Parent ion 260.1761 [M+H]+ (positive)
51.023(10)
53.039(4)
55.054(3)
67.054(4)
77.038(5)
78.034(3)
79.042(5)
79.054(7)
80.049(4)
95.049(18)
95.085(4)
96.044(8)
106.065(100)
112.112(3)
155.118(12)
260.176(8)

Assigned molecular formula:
C15H21N3O
Major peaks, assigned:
155.118 C8H15N2O+, 106.065 C7H8N+, 96.044 C5H6NO+, 95.049 C6H7O+, 51.023 C4H3+
Structural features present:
urea; pyridine
Structure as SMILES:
C1C(CC2CC2)CN1C(=O)NCCc1ccncc1
MS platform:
Orbitrap ID-X, MSn scans merged into one pseudo-MS2
CE:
stepped or merged NCE 15/20/40/60
